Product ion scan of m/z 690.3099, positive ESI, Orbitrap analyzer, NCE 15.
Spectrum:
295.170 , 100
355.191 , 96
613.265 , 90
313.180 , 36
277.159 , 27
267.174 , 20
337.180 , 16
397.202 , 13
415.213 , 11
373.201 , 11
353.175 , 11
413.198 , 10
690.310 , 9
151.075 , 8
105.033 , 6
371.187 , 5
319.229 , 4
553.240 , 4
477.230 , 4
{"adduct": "[M+NH4]+", "formula": "C35H44O13", "class": "Diterpenoids", "smiles": "CC(=O)OC1C2(O)CC(C)C(OC(=O)c3ccccc3)C2C(OC(=O)CO)C2(OC(C)=O)CC3C(=O)C(C)(C)CC3C1(C)C2OC(C)=O"}
